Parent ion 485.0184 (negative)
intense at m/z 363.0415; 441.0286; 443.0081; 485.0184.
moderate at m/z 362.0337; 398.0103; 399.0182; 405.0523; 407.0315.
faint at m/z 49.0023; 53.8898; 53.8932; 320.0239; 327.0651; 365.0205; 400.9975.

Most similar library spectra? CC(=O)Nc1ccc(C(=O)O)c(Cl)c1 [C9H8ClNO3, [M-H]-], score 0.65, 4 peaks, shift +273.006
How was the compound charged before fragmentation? [M-H]-
Neutral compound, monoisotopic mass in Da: 486.0273
Identify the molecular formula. C24H16Cl2O7
Write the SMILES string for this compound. CC(=O)Oc1cc2c(cc1Cl)C(c1ccccc1C(=O)O)c1cc(Cl)c(OC(C)=O)cc1O2
MS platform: Orbitrap ID-X
Collision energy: NCE 20%
